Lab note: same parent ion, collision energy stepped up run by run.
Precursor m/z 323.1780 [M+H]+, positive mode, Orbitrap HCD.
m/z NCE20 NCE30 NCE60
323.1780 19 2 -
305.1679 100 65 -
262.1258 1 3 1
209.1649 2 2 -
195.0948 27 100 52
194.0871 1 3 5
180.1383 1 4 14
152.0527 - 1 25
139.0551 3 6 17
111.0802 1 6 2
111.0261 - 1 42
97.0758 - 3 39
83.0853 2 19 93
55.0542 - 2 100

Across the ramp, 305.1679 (C17H25N2OS+) is the base peak at the low end and 55.0542 (C4H7+) at the high end.
{"fragments": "305.1679 C17H25N2OS+; 195.0948 C10H15N2S+; 180.1383 C11H18NO+; 152.0527 C8H10NS+; 111.0261 C6H7S+; 97.0758 C5H9N2+; 83.0853 C6H11+; 55.0542 C4H7+", "formula": "C17H26N2O2S", "smiles": "O=C(CC1CCCC1)N1CCN(CC(O)c2cccs2)CC1"}
